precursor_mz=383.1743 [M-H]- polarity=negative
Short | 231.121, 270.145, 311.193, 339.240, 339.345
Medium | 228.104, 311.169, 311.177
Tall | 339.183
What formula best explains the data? C20H24N4O4. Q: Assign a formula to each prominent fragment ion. 339.183 C19H23N4O2-, 228.104 C14H14NO2-. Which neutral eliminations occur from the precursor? CO2 (carbon dioxide) to 339.183. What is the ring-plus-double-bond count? 11. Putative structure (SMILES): O=C(O)c1cn(C2CCCN(C(=O)c3ccc(C4CCOCC4)cc3)C2)nn1. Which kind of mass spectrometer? Bruker timsTOF Pro 2. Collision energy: 20 eV. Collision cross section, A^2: 193.6.
